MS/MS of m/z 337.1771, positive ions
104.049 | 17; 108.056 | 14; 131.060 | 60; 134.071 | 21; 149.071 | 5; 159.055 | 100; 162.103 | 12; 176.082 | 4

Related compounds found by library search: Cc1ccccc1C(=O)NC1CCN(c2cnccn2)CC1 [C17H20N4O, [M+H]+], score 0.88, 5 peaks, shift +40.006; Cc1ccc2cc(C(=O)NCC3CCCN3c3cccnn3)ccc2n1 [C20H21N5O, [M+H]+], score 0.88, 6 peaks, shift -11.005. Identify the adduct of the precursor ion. [M+H]+. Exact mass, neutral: 336.1699. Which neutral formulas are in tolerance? C18H20N6O (-0.1 ppm), C10H21F5N6O (+0.4 ppm), C14H25FN2O6 (+0.5 ppm), C15H21FN6O2 (-3.5 ppm), C17H24N2O5 (+3.9 ppm); 20 CHNOPSFCl formulas within 5 ppm. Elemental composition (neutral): C18H20N6O. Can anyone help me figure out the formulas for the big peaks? 162.103 C9H12N3+, 159.055 C9H7N2O+, 134.071 C7H8N3+, 131.060 C8H7N2+, 108.056 C5H6N3+. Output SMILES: O=C(NC1CCCN(c2ncccn2)C1)c1ccn2c(C)cnc2c1. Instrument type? Orbitrap ID-X. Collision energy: 60% (normalized).
